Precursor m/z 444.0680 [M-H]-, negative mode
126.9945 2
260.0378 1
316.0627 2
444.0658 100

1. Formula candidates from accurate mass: C22H20ClNO5S (+0.5 ppm), C15H23Cl2F2N5S2 (+2.9 ppm), C17H20NO11P (-4.8 ppm); 155 CHNOPSFCl formulas within 5 ppm
2. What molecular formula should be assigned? C22H20ClNO5S
3. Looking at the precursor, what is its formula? C22H19ClNO5S-
4. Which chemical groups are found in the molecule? aniline nitrogen, sulfonamide, benzene ring, aryl chloride
5. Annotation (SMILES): O=S(=O)(Nc1cccc(C2OCC(COc3ccc(Cl)cc3)O2)c1)c1ccccc1
6. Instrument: Orbitrap ID-X
7. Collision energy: 20% (normalized)
